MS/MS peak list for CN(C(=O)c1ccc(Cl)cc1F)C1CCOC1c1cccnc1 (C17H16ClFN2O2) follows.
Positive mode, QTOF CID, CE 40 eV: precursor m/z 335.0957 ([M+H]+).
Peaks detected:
80.049:3 103.055:3 120.080:6 121.066:2 130.066:7 131.049:14 133.054:2 148.076:100 156.985:43 161.108:3
